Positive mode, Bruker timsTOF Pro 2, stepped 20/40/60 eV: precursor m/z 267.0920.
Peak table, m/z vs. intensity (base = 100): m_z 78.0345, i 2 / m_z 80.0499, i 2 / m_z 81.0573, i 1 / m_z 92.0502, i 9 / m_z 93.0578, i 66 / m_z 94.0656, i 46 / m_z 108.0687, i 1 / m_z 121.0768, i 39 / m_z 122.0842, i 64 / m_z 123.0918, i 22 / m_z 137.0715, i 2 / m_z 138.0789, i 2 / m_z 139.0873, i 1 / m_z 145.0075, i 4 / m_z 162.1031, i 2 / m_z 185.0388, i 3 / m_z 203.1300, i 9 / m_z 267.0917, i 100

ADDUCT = [M+H]+
FORMULA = C11H14N4O2S
GROUPS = aniline nitrogen; sulfonamide; pyridine; imidazole
SMILES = Cc1cccc(N(C)S(=O)(=O)c2cnc(C)[nH]2)n1
